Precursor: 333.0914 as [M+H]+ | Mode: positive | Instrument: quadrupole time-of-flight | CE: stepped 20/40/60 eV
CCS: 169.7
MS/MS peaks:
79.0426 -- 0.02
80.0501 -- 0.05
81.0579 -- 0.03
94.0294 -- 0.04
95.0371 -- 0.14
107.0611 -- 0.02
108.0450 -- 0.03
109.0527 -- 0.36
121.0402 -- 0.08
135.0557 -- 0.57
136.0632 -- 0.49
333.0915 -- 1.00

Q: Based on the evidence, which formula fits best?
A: C16H16N2O4S
Q: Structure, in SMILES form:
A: O=S(=O)(c1cccc2c1OC(C)C2)N1CCOc2ccncc21
